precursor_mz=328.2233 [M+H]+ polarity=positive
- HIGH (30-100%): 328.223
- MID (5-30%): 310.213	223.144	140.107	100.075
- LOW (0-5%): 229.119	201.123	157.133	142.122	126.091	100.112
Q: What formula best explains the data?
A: C16H29N3O4
Q: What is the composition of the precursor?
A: C16H30N3O4+
Q: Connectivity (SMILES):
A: CC1CCN(C(=O)C(=O)NCC(C)(O)CN2CCOCC2)CC1
Q: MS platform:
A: Orbitrap ID-X
Q: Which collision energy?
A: NCE 20
